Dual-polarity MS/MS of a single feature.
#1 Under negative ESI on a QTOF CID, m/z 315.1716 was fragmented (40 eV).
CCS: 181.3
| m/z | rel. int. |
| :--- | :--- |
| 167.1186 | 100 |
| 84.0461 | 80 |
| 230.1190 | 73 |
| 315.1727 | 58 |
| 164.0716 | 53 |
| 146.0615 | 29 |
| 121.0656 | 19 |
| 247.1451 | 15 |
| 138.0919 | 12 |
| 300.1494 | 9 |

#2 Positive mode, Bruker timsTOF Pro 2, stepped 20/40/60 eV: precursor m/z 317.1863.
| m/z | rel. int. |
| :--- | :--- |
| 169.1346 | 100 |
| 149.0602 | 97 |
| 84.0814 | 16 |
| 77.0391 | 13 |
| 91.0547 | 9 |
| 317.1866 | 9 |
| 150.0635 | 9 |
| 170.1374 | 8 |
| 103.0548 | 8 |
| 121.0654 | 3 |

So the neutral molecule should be 316.1789 from 315.1716 as [M-H]-, 316.1790 from 317.1863 as [M+H]+.
Formula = C18H24N2O3
Fragments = from the [M+H]+ precursor, 169.1346 C9H17N2O+; 149.0602 C9H9O2+; 91.0547 C7H7+; 84.0814 C5H10N+; 77.0391 C6H5+
Smiles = CCc1ccc(O)c(C(=O)N2CCC(NC(=O)C3CC3)CC2)c1
Name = N-[1-(5-ethyl-2-hydroxybenzoyl)piperidin-4-yl]cyclopropanecarboxamide
